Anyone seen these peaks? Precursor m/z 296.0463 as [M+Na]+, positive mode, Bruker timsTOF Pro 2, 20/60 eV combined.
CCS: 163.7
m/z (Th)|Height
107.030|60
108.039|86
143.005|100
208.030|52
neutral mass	273.0568
candidate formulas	C12H13ClFNO3 (+1.0 ppm), C10H15ClF3NS (+1.8 ppm), C15H12ClNO2 (+5.2 ppm), C7H16ClN3O4S (+7.6 ppm); 34 CHNOPSFCl formulas within 10 ppm
formula	C12H13ClFNO3
fragments	208.030 C9H9ClFNNa+; 143.005 C7H5ClF+; 108.039 C7H5F+; 107.030 C7H4F+
smiles	CC(=O)N(Cc1c(F)cccc1Cl)C(C)C(=O)O
name	2-{N-[(2-chloro-6-fluorophenyl)methyl]acetamido}propanoic acid
